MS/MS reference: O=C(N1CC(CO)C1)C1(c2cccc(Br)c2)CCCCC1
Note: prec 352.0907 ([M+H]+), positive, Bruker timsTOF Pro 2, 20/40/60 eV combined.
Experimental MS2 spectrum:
strong (over 30%): [168.965 [C7H6Br+]	237.028 [C12H14Br+]	352.091 [C17H23BrNO2+]]
medium (5 to 30%): [81.071 [C6H9+]]
weak (up to 5%): [88.076 [C4H10NO+]	89.040 [C7H5+]	90.046 [C7H6+]	116.062	158.109 [C12H14+]	182.944	194.980 [C9H8Br+]]
